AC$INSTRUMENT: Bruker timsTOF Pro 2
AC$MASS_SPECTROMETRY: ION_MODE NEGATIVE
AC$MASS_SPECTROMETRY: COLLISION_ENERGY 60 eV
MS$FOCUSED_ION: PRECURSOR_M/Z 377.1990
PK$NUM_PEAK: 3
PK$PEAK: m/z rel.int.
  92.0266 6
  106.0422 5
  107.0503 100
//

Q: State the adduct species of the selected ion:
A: [M-H]-
Q: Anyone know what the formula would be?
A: C22H26N4O2
Q: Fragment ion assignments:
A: 107.0503 C7H7O-
Q: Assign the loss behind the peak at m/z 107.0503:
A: C15H18N4O
Q: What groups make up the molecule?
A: amide; benzene ring; pyridine; pyrazole
Q: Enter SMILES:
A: Cc1cccc(OCCNC(=O)c2cc(C3CC3)nc3c2cnn3C(C)C)c1
Q: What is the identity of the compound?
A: 6-cyclopropyl-N-[2-(3-methylphenoxy)ethyl]-1-(propan-2-yl)-1H-pyrazolo[3,4-b]pyridine-4-carboxamide
